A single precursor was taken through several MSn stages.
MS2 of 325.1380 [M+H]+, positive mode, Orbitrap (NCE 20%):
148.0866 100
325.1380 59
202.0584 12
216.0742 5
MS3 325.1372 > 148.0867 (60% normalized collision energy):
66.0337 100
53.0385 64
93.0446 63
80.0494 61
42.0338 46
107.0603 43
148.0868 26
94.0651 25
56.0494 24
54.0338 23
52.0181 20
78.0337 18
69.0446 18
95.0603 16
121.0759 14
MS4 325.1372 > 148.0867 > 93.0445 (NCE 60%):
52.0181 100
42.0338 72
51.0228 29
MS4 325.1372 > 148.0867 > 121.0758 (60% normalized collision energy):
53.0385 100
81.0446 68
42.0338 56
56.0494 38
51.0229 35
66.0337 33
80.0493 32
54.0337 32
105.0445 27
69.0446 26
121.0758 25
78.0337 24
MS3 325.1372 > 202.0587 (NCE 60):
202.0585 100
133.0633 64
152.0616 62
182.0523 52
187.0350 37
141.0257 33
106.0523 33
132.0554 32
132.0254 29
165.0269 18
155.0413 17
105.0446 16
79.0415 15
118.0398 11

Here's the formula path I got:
C14H16F3N6+ -(C6H6F3N3)-> C8H10N3+ -(C3H5N)-> C5H5N2+
C14H16F3N6+ -(C6H6F3N3)-> C8H10N3+ -(CHN)-> C7H9N2+
C14H16F3N6+ -(C6H9N3)-> C8H7F3N3+
FORMULA	C14H15F3N6
SMILES	c1(N2CC(N(C)c3nccc(C(F)(F)F)n3)C2)ccc(C)nn1
